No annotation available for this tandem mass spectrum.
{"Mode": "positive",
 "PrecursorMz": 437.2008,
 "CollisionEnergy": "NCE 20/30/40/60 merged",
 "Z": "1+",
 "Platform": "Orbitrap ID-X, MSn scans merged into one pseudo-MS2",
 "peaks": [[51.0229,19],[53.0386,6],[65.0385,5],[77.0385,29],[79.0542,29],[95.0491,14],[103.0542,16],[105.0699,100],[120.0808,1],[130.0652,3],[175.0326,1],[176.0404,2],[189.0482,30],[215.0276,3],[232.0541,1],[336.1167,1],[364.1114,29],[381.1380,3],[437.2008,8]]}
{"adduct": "[M+H]+", "formula": "C24H28N4O2S", "groups": "amide; thioether; benzene ring; imidazole", "smiles": "c1cc(C(=O)NCc2ccc(C)cc2)ccc1-n1ccnc1SCC(=O)NC(C)(C)C"}
